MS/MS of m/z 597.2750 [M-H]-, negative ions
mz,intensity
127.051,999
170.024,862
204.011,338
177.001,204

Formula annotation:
C31H42N4O6S
MS2 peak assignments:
127.051 C5H7N2O2-
Functional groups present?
amide; ketone; phenol; carbamate; benzene ring; pyrrolidine; thiazole
Identify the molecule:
cIAP1 ligand 1
Structure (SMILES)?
CC(C(=O)NC(C(=O)N1CCCC1c1nc(C(=O)c2cccc(O)c2)cs1)C1CCCCC1)N(C)C(=O)OC(C)(C)C
MS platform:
Orbitrap ID-X
Energy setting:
NCE 60
